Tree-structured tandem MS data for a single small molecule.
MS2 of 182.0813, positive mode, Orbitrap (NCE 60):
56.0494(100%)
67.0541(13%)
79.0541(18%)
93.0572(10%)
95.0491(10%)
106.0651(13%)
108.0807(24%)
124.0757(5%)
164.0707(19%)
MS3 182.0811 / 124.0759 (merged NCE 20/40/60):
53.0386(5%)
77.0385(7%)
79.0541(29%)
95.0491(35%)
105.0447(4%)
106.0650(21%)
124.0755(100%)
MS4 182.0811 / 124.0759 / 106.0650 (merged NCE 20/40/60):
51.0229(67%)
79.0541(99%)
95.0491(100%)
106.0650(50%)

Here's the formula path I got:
C9H12NO3+, minus C2H2O2 gives C7H10NO+, minus H2O gives C7H8N+
- Which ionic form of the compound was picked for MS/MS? [M+H]+
- Determine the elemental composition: C9H11NO3
- Putative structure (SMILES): Cc1cc(C)n(C)c(=O)c1C(=O)O
